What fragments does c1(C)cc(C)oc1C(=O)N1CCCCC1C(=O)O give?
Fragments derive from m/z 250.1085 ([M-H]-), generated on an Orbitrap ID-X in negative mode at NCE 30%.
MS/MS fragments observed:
81.0342, 0.08 [C5H5O-];
95.0498, 0.13 [C6H7O-];
108.0453, 0.06 [C6H6NO-];
110.0608, 0.84 [C6H8NO-];
124.0764, 0.28 [C7H10NO-];
150.0558, 0.07 [C8H8NO2-];
164.1077, 1.00 [C10H14NO-];
188.1078, 0.14 [C12H14NO-];
206.1183, 0.18 [C12H16NO2-];
250.1085, 0.43 [C13H16NO4-]
